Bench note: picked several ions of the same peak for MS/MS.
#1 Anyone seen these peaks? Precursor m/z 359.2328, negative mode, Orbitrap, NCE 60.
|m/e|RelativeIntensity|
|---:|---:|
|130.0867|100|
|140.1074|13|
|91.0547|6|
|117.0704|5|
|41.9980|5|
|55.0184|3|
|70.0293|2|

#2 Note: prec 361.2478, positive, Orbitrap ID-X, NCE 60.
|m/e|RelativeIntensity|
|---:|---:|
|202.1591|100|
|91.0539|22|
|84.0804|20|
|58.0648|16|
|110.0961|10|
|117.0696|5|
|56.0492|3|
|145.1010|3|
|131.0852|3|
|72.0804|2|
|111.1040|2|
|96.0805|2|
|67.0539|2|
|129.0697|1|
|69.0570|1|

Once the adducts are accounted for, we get 360.2401 from 359.2328 as [M-H]-, 360.2405 from 361.2478 as [M+H]+.
Elemental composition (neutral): C21H32N2O3. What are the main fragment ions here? from the [M-H]- precursor, 140.1074 C8H14NO-; 130.0867 C6H12NO2-; 117.0704 C9H9-; 91.0547 C7H7-; 41.9980 CNO-. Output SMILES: CCC(C)C(NC(=O)C(C)N1CCC(Cc2ccccc2)CC1)C(=O)O.
